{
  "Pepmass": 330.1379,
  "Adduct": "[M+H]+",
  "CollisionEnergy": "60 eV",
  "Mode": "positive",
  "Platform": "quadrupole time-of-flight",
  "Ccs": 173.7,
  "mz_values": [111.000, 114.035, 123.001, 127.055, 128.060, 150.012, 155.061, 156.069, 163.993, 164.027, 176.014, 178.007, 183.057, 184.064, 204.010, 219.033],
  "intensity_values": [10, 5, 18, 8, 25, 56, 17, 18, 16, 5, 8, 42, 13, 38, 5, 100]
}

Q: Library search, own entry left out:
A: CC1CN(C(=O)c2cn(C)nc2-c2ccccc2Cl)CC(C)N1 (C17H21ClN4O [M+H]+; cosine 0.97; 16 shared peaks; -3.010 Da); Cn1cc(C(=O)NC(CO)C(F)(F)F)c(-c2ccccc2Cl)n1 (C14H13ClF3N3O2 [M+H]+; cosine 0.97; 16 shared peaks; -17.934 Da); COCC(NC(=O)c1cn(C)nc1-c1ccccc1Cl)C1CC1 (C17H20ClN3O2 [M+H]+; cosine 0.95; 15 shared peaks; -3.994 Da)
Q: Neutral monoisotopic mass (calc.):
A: 329.1295
Q: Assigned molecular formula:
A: C18H20ClN3O
Q: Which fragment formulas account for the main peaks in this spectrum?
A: 219.033 C11H8ClN2O+; 204.010 C10H5ClN2O+; 156.069 C10H8N2+; 111.000 C6H4Cl+
Q: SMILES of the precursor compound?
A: Cn1cc(C(=O)N2CCCC3(CC3)C2)c(-c2ccccc2Cl)n1
Q: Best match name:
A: 5-[3-(2-chlorophenyl)-1-methyl-1H-pyrazole-4-carbonyl]-5-azaspiro[2.5]octane
